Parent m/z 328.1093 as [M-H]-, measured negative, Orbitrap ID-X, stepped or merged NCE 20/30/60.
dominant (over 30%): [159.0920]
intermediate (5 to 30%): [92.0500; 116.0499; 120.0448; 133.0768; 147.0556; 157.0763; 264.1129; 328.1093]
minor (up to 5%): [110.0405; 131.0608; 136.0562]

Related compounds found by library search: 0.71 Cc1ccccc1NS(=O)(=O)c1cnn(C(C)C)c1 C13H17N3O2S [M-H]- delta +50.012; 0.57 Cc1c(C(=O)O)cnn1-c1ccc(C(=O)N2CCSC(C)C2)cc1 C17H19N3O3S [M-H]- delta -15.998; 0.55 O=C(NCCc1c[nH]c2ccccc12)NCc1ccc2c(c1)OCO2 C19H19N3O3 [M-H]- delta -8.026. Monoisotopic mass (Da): 329.1176. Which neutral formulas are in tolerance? C9H20FN5O5S (-1.0 ppm), C17H16FN3O3 (-3.0 ppm), C11H24ClN3O4S (-3.1 ppm); 28 CHNOPSFCl formulas within 5 ppm. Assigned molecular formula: C17H16FN3O3. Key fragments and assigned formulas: 264.1129 C16H14N3O-, 159.0920 C10H11N2-, 147.0556 C8H7N2O-, 133.0768 C8H9N2-, 92.0500 C6H6N-. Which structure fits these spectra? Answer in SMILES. O=C(O)c1ncccc1C(=O)N1CCN(c2ccccc2F)CC1.
